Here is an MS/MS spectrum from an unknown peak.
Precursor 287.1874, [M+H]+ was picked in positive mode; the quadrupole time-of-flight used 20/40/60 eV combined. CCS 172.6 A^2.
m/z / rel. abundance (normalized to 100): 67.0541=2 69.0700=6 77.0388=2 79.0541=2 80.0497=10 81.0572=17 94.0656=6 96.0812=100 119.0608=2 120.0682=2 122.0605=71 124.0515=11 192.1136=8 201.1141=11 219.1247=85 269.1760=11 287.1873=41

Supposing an [M+H]+ ion, M works out to 287.1874 - 1.0073 = 286.1801 Da.
With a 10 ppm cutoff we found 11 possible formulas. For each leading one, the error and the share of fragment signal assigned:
C13H23FN4O2 -1.3 ppm, 63%
C16H22N4O +2.7 ppm, 94%
C14H27N2O2P -3.1 ppm, 63%
C13H26N4OS -9.1 ppm, 63%
Record: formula C16H22N4O; mass accuracy +2.7 ppm; RDBE 8; chosen by fragment support.
Top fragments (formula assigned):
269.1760 C16H21N4+, loss of water (H2O)
219.1247 C11H15N4O+, loss of C5H8
201.1141 C11H13N4+, loss of C5H10O
124.0515 C5H6N3O+, loss of C11H17N
122.0605 C7H8NO+, loss of C9H15N3
96.0812 C6H10N+, loss of C10H13N3O
81.0572 C5H7N+, loss of C11H16N3O
Pieces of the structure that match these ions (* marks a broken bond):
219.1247 *n1nc(NC(=O)c2ccc(C)n2C)cc1C
124.0515 *C(=O)Nc1cc(C)n(*)n1
122.0605 *C(=O)c1ccc(C)n1C
96.0812 *c1ccc(C)n1C
Formula C16H22N4O - structure n1c(NC(=O)c2ccc(C)n2C)cc(C)n1C(C)C1CC1.
